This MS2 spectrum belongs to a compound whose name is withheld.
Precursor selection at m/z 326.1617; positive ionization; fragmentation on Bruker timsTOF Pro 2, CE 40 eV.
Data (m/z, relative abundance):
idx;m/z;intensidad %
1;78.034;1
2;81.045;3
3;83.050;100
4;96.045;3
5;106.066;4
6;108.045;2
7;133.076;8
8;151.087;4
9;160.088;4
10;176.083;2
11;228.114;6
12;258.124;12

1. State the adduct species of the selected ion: [M+H]+
2. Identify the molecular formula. C17H19N5O2
3. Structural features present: pyridine, pyrazole
4. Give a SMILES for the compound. CCc1cccnc1-c1nnc(C2OCCC2Cn2cccn2)o1
